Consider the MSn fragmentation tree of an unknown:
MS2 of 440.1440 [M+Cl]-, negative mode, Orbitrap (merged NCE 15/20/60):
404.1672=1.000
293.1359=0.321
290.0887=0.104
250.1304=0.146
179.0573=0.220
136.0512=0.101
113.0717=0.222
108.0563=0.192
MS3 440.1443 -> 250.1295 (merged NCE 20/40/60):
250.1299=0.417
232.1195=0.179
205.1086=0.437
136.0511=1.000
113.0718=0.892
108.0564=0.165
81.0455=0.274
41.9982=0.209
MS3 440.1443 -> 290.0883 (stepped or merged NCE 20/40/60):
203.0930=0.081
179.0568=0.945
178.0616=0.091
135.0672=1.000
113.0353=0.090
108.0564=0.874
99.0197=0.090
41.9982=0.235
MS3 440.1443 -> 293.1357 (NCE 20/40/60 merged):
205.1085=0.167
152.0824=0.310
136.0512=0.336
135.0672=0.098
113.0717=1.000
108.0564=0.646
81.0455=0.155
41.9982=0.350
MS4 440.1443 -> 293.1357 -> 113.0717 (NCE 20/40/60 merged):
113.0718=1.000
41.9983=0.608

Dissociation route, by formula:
C17H23ClN7O5- -(C6H7ClN2O3)-> C11H16N5O2-
C17H23ClN7O5- -(C5H11ClN2O)-> C12H12N5O4-
C17H23ClN7O5- -(C5H6ClNO2)-> C12H17N6O3- -(C7H8N4O2)-> C5H9N2O-
Question: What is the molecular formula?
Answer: C17H23N7O5
Question: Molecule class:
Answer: Organic acids and derivatives > Carboxylic acids and derivatives > Amino acids, peptides, and analogues
Question: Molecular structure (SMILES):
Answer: [nH]1cncc1CC(NC(=O)C1CC(=O)N(C)C(=O)N1)C(=O)N1CCCC1C(N)=O
Question: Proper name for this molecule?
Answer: Taltirelin
